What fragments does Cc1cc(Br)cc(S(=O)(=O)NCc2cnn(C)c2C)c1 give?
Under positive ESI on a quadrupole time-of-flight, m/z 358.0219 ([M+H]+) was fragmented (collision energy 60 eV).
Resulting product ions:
(68.0503 3%) (80.0507 3%) [C5H6N+] (81.0575 2%) (82.0656 17%) (83.0602 3%) [C4H7N2+] (89.0388 13%) [C7H5+] (90.0469 26%) [C7H6+] (97.0766 28%) [C5H9N2+] (107.0604 12%) [C6H7N2+] (109.0766 100%) [C6H9N2+] (110.0724 4%) [C5H8N3+] (124.0875 13%) [C6H10N3+] (168.9652 35%) [C7H6Br+]
Ion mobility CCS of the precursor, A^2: 251.9
